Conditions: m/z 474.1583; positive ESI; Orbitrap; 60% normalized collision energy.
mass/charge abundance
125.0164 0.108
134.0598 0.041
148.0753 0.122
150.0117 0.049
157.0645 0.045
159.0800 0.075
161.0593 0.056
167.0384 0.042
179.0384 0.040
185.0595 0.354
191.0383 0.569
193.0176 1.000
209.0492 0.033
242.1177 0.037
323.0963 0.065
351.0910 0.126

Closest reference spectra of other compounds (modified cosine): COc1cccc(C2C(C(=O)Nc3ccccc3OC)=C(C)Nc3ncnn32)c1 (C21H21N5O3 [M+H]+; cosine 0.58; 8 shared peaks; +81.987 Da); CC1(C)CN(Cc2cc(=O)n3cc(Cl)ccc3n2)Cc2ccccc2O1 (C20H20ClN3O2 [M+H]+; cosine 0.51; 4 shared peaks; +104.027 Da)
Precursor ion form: [M+H]+
Computed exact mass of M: 473.1522
Q: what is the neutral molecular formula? C25H23N5O3S
Groups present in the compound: amide, methoxy, benzene ring, thiophene
Top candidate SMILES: COc1ccc(NC(=O)C2=C(C)Nc3nc(-c4cccs4)nn3C2c2ccccc2OC)cc1
